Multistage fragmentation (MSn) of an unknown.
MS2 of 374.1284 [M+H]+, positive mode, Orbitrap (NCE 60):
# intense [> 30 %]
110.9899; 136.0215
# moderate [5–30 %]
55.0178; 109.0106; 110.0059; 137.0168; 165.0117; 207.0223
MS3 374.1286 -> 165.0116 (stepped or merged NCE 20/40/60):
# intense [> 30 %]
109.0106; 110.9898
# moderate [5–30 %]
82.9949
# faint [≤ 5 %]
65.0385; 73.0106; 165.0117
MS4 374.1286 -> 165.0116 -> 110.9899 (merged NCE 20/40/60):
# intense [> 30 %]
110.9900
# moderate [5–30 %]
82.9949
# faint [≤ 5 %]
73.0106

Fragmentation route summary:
C17H20N5O3S+ -(C10H15N3O2)-> C7H5N2OS+ -(C2H2N2)-> C5H3OS+
{"formula": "C17H19N5O3S", "smiles": "Cc1noc(C2CCN(C(=O)CCc3nnc(-c4ccsc4)o3)CC2)n1"}
